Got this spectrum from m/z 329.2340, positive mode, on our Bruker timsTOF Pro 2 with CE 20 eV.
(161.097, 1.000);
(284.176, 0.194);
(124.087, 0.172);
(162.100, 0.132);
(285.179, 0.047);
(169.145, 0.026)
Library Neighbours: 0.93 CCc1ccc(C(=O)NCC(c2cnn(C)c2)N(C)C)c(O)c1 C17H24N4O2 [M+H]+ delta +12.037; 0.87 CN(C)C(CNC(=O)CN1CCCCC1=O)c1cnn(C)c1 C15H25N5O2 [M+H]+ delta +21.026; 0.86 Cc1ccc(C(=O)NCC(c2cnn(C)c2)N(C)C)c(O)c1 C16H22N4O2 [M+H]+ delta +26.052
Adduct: [M+H]+
Formula: C19H28N4O
Fragments: 284.176 C17H22N3O+; 161.097 C11H13O+; 124.087 C6H10N3+
Smiles: Cc1ccc2c(c1)OCCCC2NCC(c1cnn(C)c1)N(C)C
